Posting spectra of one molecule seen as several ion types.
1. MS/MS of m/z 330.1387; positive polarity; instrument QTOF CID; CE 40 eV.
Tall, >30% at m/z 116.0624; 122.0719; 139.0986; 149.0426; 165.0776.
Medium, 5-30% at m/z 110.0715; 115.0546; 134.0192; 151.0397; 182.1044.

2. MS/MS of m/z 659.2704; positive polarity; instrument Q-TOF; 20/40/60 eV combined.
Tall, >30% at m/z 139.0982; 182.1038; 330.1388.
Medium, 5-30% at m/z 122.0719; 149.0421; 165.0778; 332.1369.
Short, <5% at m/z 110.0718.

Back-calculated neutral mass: 329.1314 from 330.1387 as [M+H]+; 329.1316 from 659.2704 as [2M+H]+.
Formula: C16H19N5OS
Fragments: from the [2M+H]+ precursor, 330.1388 C16H20N5OS+, 182.1038 C7H12N5O+, 165.0778 C7H9N4O+, 149.0421 C9H9S+, 139.0982 C6H11N4+
Smiles: n1nc(CNC(=O)NC2CCSc3ccccc32)n2c1CCC2
